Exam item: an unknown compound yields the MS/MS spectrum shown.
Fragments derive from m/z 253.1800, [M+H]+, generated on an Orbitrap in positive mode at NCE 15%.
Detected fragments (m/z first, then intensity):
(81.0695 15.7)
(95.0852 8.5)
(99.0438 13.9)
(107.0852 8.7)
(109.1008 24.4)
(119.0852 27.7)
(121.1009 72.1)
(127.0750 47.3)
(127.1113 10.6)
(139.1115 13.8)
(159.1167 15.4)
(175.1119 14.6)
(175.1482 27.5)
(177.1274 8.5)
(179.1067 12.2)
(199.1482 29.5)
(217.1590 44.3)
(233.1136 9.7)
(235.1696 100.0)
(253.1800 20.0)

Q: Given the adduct [M+H]+, what is the neutral mass? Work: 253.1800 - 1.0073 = 252.1727 Da.
Mass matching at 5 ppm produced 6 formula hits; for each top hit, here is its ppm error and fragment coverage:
C15H24O3 +0.7 ppm, 77%
C8H24N6OS -2.0 ppm, 24%
C12H25FO4 -3.8 ppm, 25%
C9H25N4O2P +4.8 ppm, 18%
We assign C15H24O3, which fits the MS/MS peaks best (+0.7 ppm; RDBE = 4).
How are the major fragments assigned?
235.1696 C15H23O2+, loss of water (H2O)
217.1590 C15H21O+, loss of two waters (H4O2)
175.1482 C13H19+, loss of C2H6O3
159.1167 C12H15+, loss of C3H10O3
127.0750 C7H11O2+, loss of C8H14O
121.1009 C9H13+, loss of C6H12O3
119.0852 C9H11+, loss of C6H14O3
109.1008 C8H13+, loss of C7H12O3
81.0695 C6H9+, loss of C9H16O3
Rough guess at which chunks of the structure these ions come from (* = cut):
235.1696 *C(=O)CCC(C=CC(=C)CCC(C)=O)C(C)C
127.0750 *C(CCC(=O)O)C(C)C
Output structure C=C(C=CC(CCC(=O)O)C(C)C)CCC(C)=O, formula C15H24O3.
What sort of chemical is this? Fatty acids and conjugates
